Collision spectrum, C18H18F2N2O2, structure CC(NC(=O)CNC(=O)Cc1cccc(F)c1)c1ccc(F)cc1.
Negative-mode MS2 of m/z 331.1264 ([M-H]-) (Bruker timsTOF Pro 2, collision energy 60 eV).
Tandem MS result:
- above 30% of base peak: 95.031 109.047
- 5-30%: 135.025 [C8H4FO-] 83.025 [C3H3N2O-] 97.041 [C4H5N2O-] 195.095
- below 5%: 99.059
